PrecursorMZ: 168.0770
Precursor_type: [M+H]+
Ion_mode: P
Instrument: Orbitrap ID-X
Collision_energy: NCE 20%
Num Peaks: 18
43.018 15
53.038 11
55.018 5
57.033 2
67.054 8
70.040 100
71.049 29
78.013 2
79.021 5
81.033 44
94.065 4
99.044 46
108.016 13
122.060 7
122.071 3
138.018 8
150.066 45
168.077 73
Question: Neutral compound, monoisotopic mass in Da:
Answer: 167.0695
Question: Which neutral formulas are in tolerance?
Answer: C7H9N3O2 (+1.5 ppm)
Question: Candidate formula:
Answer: C7H9N3O2
Question: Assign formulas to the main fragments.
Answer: 150.066 C7H8N3O+, 99.044 C5H7O2+, 81.033 C5H5O+, 71.049 C4H7O+, 70.040 C2H4N3+, 67.054 C5H7+, 53.038 C4H5+, 43.018 C2H3O+
Question: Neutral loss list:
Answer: H2O (water) to 150.066
Question: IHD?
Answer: 5
Question: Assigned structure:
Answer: O=C(O)C1CC(n2ccnn2)C1
